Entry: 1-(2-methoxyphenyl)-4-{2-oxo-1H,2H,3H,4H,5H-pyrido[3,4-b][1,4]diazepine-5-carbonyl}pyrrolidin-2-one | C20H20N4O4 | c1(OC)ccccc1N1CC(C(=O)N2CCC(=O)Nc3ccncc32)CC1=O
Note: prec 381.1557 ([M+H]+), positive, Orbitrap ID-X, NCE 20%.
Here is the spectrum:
Large, over 30%	136.0760 [C8H10NO+] 246.0877 [C12H12N3O3+] 381.1557 [C20H21N4O4+]
Medium, 5 to 30%	218.0928 [C11H12N3O2+]
Small, up to 5%	164.0823 [C8H10N3O+]
